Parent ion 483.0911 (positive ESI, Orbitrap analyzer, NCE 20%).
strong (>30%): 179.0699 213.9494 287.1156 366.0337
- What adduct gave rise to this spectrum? [M+H]+
- Candidate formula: C24H23BrN2O4
- Peak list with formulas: 366.0337 C16H17BrNO4+; 287.1156 C16H17NO4+; 213.9494 C7H5BrNO2+
- Which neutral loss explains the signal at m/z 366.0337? C8H7N
- What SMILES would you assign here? CCOc1ccc(C(CNC(=O)c2ccc(Br)o2)c2c[nH]c3ccccc23)cc1OC
